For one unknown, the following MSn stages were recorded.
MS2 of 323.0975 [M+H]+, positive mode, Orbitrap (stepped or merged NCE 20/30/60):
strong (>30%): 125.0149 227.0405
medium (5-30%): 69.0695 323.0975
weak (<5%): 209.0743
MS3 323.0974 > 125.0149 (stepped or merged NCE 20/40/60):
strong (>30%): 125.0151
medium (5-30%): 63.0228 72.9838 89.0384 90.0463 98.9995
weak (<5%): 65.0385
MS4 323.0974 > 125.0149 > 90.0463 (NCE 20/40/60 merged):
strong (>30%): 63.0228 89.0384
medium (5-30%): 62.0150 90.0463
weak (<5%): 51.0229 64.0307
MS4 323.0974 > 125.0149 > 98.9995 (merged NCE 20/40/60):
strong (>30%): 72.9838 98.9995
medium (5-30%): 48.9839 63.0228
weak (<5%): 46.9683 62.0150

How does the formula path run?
C16H20ClN2OS+ -(C9H14N2OS)-> C7H6Cl+ -(Cl)-> C7H6+
C16H20ClN2OS+ -(C9H14N2OS)-> C7H6Cl+ -(C2H2)-> C5H4Cl+
Formula: C16H19ClN2OS
Smiles: O=C(C1CCCC1)N1CCN=C1SCc1ccc(Cl)cc1
